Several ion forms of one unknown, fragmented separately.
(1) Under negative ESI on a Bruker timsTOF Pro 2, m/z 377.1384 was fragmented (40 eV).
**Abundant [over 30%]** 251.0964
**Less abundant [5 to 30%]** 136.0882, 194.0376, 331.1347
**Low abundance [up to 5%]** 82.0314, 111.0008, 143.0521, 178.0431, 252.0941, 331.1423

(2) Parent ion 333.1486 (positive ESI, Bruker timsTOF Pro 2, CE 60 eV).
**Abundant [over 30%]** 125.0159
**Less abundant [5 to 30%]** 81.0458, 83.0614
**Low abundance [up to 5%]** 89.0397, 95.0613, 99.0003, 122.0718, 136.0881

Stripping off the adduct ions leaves 332.1402 from 377.1384 as [M+HCOO]-; 332.1413 from 333.1486 as [M+H]+.
FORMULA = C17H21ClN4O
FRAGMENTS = from the [M+HCOO]- precursor, 331.1347 C17H20ClN4O-, 251.0964 C13H16ClN2O-, 194.0376 C10H9ClNO-, 178.0431 C10H9ClN-, 136.0882 C7H10N3-
NAME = N-[1-(4-chlorophenyl)propyl]-2-{5H,6H,7H,8H-imidazo[1,5-a]pyrazin-7-yl}acetamide
SMILES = CCC(NC(=O)CN1CCn2cncc2C1)c1ccc(Cl)cc1
